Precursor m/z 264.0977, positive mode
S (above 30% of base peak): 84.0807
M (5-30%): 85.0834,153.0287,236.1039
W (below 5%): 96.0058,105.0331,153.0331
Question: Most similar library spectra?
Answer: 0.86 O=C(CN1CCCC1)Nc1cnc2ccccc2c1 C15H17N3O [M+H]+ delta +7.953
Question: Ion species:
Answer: [M+H-H2O]+
Question: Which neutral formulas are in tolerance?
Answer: C12H15N3O5 (-0.6 ppm), C11H18F2NO3P (+6.2 ppm), C7H16ClF4N5 (-7.3 ppm); 25 CHNOPSFCl formulas within 10 ppm
Question: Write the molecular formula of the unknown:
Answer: C12H15N3O5
Question: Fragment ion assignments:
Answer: 236.1039 C11H14N3O3+; 153.0287 C6H5N2O3+; 84.0807 C5H10N+
Question: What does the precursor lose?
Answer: CO (carbon monoxide) to 236.1039
Question: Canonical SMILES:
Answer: CC(C(=O)O)N(C(=O)c1c[nH]c(=O)n(C)c1=O)C1CC1
Question: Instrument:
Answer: Bruker timsTOF Pro 2
Question: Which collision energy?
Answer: 20 eV
Question: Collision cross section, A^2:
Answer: 154.0
